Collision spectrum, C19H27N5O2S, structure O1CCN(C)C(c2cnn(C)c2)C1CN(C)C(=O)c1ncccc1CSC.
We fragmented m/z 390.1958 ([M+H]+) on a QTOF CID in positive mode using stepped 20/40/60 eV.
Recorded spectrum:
390.197	557
333.138	39
209.075	311
194.129	775
168.028	61
166.033	999
163.087	42
138.038	449
137.071	140
135.092	41
123.092	48
112.076	345
109.076	332
104.050	38
95.060	301
92.050	505
CCS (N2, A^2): 190.2
